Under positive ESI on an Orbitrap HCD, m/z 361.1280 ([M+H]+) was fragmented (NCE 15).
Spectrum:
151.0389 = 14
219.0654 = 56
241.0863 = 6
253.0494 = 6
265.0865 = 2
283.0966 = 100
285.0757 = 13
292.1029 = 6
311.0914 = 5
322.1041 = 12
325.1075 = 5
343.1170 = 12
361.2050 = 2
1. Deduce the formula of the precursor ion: C19H21O7+
2. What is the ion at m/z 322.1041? C16H18O7+
3. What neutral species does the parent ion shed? H2O (water) to 343.1170
4. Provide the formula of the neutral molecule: C19H20O7
5. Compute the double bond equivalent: 10
6. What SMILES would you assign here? COC(=O)C1C(CC(C)=O)C=CC(O)C12Oc1cc(C)cc(O)c1C2=O
